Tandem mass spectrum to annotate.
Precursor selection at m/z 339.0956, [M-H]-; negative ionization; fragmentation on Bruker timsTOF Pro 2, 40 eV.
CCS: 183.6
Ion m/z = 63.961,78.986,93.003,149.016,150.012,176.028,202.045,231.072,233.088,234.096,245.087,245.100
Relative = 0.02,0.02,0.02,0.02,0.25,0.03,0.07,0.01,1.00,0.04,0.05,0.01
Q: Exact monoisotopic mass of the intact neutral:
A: 340.1028
Q: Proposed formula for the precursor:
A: C14H19N4O2S2-
Q: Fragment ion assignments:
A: 245.087 C12H13N4S-; 233.088 C11H13N4S-; 202.045 C10H8N3S-; 150.012 C6H4N3S-
Q: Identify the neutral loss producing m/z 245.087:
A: C2H6O2S
Q: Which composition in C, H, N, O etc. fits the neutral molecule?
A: C14H20N4O2S2
Q: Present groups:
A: sulfone, tertiary amine, piperidine, thiophene, pyrimidine
Q: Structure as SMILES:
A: CS(=O)(=O)CCN1CCC(Nc2ncnc3ccsc23)CC1
